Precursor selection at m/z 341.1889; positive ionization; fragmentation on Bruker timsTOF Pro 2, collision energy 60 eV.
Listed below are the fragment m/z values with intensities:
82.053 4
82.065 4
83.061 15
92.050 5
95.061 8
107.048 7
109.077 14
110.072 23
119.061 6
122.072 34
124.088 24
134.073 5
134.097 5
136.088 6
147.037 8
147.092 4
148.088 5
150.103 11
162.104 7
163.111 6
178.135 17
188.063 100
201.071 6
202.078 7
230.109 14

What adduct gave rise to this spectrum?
[M+H]+
Proposed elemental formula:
C18H21FN6
Can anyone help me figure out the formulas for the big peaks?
230.109 C13H13FN3+, 188.063 C10H7FN3+, 178.135 C10H16N3+, 124.088 C6H10N3+, 122.072 C6H8N3+, 110.072 C5H8N3+, 109.077 C6H9N2+, 83.061 C4H7N2+
Which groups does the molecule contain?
benzene ring, piperidine, pyrazole, pyrimidine, aryl fluoride
Give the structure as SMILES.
Cc1cc(N2CCCC(Nc3ncnc4cccc(F)c34)C2)n(C)n1
